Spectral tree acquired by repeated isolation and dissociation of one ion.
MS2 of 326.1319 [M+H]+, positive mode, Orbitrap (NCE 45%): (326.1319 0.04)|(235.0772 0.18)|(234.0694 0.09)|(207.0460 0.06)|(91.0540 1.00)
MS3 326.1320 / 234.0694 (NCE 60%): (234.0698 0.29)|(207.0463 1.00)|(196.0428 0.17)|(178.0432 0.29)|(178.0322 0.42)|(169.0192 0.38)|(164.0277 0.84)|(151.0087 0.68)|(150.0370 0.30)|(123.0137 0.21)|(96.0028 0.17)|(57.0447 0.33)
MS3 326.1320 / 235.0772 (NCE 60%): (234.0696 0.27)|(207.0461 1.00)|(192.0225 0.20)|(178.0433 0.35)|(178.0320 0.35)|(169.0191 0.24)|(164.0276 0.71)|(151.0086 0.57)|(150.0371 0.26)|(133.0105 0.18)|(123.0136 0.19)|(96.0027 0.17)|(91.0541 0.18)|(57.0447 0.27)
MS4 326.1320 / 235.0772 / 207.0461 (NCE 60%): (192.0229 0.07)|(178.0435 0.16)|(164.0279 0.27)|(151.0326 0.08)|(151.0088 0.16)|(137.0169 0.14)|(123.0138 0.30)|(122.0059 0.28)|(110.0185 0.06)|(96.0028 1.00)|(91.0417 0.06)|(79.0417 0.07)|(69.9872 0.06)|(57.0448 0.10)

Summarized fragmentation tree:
C18H20N3OS+, minus C7H8 gives C11H12N3OS+
C18H20N3OS+, minus C7H7 gives C11H13N3OS+, minus C2H4 gives C9H9N3OS+
Question: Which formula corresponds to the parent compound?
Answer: C18H19N3OS
Question: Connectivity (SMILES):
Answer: C(Nc1nc2sc3c(c2c(=O)n1C)CCCC3)c1ccccc1
